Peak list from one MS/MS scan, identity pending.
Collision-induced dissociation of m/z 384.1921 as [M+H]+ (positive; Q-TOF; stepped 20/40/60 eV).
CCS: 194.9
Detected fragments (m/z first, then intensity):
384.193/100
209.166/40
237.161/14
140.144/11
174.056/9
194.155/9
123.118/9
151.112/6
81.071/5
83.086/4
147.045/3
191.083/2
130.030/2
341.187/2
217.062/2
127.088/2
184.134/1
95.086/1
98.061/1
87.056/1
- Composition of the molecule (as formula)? C21H25N3O4
- Identify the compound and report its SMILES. CC1CC(C)(C)CC2(C1)NC(=O)N(CCN1C(=O)c3ccccc3C1=O)C2=O
